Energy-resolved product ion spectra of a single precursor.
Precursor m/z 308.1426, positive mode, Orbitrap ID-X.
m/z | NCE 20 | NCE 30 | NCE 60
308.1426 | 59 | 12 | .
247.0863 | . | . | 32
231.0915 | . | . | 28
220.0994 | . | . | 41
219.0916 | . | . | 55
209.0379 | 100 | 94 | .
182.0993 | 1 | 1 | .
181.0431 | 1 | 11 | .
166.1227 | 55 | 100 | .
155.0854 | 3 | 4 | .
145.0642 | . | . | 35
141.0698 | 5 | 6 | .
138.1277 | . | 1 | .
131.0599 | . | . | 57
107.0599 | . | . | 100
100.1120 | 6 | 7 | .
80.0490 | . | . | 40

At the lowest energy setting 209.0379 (C9H9N2O2S+) is the base peak; at the highest, 107.0599 (C6H7N2+) is.
Question: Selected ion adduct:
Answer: [M+H]+
Question: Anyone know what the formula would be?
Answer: C15H21N3O2S
Question: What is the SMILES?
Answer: c12ncc(C)c(=O)n1C(CC(=O)N1CCC(C)CC1)CS2
